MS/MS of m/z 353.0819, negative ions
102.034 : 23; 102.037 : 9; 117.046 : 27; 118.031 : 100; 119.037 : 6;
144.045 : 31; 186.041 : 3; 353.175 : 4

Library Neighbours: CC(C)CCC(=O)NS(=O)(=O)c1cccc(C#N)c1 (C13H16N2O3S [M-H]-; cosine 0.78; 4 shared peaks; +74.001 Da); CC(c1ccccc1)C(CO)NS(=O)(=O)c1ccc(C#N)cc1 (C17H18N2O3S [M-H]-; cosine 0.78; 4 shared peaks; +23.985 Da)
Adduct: [M+HCOO]-
Candidate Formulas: C14H16N2O4S (+2.0 ppm), C17H13ClN4 (+2.7 ppm), C14H19ClF2OS (+7.7 ppm), C7H16F3N4O4P (-7.9 ppm); 63 CHNOPSFCl formulas within 10 ppm
Formula: C14H16N2O4S
Fragments: 144.045 C9H6NO-; 118.031 C7H4NO-; 102.034 C7H4N-
Smiles: CC(Oc1ccc(C#N)cc1)C(=O)N1CCS(=O)(=O)CC1
Name: 4-{[1-(1,1-dioxo-1lambda6-thiomorpholin-4-yl)-1-oxopropan-2-yl]oxy}benzonitrile
Instrument: Bruker timsTOF Pro 2
Collision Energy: stepped 20/40/60 eV
Ccs: 179.3
